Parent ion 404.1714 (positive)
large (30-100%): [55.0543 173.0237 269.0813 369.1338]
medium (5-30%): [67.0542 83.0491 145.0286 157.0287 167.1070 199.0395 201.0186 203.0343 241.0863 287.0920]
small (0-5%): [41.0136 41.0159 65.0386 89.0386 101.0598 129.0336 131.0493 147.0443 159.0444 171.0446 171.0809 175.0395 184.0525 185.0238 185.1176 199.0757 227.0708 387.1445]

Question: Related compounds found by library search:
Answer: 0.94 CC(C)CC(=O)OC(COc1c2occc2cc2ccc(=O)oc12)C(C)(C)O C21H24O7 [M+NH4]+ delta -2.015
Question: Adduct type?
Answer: [M+NH4]+
Question: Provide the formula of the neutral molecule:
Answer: C21H22O7
Question: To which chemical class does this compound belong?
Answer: Furanocoumarins
Question: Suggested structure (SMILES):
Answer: CC=C(C)C(=O)OC(C)(C)C(O)COc1c2occc2cc2ccc(=O)oc12
Question: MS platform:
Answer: Orbitrap ID-X
Question: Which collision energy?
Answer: NCE 15/20/60 merged
